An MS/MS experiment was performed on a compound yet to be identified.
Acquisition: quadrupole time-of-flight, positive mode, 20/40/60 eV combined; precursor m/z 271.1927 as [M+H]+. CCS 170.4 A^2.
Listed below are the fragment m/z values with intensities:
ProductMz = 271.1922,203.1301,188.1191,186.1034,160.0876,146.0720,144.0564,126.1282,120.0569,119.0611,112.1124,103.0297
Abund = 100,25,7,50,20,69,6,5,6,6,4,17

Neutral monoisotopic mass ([M+H]+): 271.1927 - 1.0073 = 270.1854 Da
6 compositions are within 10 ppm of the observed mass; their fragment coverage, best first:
C16H22N4 +3.6 ppm, 97%
C13H23FN4O -0.6 ppm, 7%
C15H27ClN2 -3.2 ppm, 4%
C13H26N4S -8.9 ppm, 4%
Result: C16H22N4 explains the most MS/MS signal at +3.6 ppm, RDBE 8.
Sub-formulas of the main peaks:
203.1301 C11H15N4+, loss of C5H8
188.1191 C11H14N3+, loss of C5H9N
186.1034 C11H12N3+, loss of C5H11N
160.0876 C9H10N3+, loss of C7H13N
146.0720 C8H8N3+, loss of C8H15N
144.0564 C8H6N3+, loss of C8H17N
120.0569 C6H6N3+, loss of C10H17N
119.0611 C7H7N2+, loss of C9H16N2
103.0297 C6H3N2+, loss of C10H20N2
Parts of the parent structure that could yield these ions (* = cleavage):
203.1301 *N1CCN(c2ccc(C#N)cn2)CC1C
188.1191 *CCN(CC(*)C)c1ccc(C#N)cn1
186.1034 *CCN(CC(*)C)c1ccc(C#N)cn1
120.0569 *N(*)c1ccc(C#N)cn1
Record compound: 6-(4-cyclopentyl-3-methylpiperazin-1-yl)pyridine-3-carbonitrile [C16H22N4] CC1CN(c2ccc(C#N)cn2)CCN1C1CCCC1
Caveat: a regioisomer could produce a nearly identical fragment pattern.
